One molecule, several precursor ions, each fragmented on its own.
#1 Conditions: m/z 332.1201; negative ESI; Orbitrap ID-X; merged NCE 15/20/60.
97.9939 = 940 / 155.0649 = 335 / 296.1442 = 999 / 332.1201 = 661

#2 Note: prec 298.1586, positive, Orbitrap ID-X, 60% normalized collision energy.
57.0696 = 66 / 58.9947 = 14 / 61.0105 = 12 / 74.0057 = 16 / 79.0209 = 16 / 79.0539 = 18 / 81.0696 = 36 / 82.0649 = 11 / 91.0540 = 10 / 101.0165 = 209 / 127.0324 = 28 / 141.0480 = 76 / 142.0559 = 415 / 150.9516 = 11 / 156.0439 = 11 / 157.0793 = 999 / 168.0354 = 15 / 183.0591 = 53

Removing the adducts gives 297.1507 from 332.1201 as [M+Cl]-, 297.1513 from 298.1586 as [M+H]+.
Write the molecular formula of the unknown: C14H23N3O2S. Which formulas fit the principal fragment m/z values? from the [M+H]+ precursor, 157.0793 C7H13N2S+, 142.0559 C6H10N2S+, 141.0480 C6H9N2S+, 101.0165 C3H5N2S+, 57.0696 C4H9+. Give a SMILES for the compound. CC(C)(C)c1cnc(NC(=O)NC2CC(O)C2(C)C)s1. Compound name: 1-(5-tert-butyl-1,3-thiazol-2-yl)-3-(3-hydroxy-2,2-dimethylcyclobutyl)urea.
